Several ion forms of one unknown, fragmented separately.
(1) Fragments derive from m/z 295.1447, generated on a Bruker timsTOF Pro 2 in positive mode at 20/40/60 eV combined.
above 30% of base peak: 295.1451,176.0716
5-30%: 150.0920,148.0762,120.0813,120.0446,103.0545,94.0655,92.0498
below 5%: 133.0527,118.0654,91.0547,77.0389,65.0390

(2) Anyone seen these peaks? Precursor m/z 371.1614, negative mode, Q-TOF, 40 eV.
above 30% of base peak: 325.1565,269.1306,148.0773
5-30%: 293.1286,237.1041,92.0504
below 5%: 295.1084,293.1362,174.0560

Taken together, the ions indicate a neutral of 326.1636 from 295.1447 as [M+H-CH3OH]+, 326.1632 from 371.1614 as [M+HCOO]-.
1. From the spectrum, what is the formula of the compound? C19H22N2O3
2. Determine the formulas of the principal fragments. from the [M+HCOO]- precursor, 325.1565 C19H21N2O3-, 293.1286 C18H17N2O2-, 269.1306 C16H17N2O2-, 237.1041 C15H13N2O-, 148.0773 C9H10NO-
3. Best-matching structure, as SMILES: c1ccc(C(=O)Nc2cccc(C(C)OC)c2)cc1NC(=O)CC
